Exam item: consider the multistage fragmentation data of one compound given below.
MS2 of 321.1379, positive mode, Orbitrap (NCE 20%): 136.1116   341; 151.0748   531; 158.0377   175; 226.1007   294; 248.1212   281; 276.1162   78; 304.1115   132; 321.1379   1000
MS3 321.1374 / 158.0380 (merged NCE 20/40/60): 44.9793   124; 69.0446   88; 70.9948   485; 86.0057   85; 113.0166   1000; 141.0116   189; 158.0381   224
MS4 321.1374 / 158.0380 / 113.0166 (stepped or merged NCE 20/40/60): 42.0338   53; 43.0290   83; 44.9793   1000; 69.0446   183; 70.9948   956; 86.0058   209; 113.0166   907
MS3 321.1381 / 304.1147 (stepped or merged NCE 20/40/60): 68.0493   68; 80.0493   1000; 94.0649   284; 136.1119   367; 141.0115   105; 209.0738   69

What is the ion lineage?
C15H21N4O2S+, minus C10H13NO gives C5H8N3OS+, minus CH3NO gives C4H5N2S+
PRECURSOR_TYPE: [M+H]+. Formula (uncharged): C15H20N4O2S. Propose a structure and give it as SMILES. CC(C)CC(C(=O)Nc1nc(CC(N)=O)cs1)n1cccc1. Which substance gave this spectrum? N-[4-(2-amino-2-oxoethyl)-1,3-thiazol-2-yl]-4-methyl-2-(1H-pyrrol-1-yl)pentanamide.
